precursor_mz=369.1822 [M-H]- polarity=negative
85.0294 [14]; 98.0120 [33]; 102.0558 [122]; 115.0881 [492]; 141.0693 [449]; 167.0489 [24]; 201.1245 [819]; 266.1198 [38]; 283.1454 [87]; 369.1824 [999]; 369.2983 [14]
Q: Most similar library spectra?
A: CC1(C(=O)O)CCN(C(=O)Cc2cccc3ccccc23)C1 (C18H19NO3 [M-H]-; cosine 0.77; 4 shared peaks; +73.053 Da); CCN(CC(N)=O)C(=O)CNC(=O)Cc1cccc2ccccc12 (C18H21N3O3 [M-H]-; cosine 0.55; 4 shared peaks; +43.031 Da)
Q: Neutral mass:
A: 370.1893
Q: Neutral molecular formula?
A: C21H26N2O4
Q: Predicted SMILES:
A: CC(CNC(=O)C(NC(=O)Cc1ccc2ccccc2c1)C(C)C)C(=O)O
Q: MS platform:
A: Bruker timsTOF Pro 2
Q: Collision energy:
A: 20/40/60 eV combined
Q: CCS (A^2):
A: 188.5
